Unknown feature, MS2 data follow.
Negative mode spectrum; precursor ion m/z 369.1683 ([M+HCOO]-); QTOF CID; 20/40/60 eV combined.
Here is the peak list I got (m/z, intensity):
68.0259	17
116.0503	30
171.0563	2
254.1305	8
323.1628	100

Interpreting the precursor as [M+HCOO]- gives M = 369.1683 - 44.9982, i.e. 324.1701 Da.
There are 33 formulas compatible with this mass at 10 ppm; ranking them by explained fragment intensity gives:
C17H20N6O +0.7 ppm, 100%
C14H21FN6O2 -2.8 ppm, 100%
C17H25FN2OS +9.1 ppm, 100%
C15H25N4O2P -4.4 ppm, 95%
C14H24N6OS -9.7 ppm, 95%
Result: C17H20N6O (+0.7 ppm, RDBE 11). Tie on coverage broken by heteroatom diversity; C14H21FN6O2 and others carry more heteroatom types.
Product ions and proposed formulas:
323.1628 C17H19N6O-, loss of formic acid from the adduct (CH2O2)
254.1305 C15H16N3O-, loss of C3H5N3O2
116.0503 C8H6N-, loss of C10H15N5O3
68.0259 C2H2N3-, loss of C16H19N3O3
Cleavage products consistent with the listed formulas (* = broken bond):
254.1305 *C1CCCN(C(=O)NCCc2cccc(C#N)c2)C1
116.0503 *Cc1cccc(C#N)c1
68.0259 *n1cncn1
Verdict: N-[2-(3-cyanophenyl)ethyl]-3-(1H-1,2,4-triazol-1-yl)piperidine-1-carboxamide, formula C17H20N6O, SMILES N#Cc1cccc(CCNC(=O)N2CCCC(n3cncn3)C2)c1.
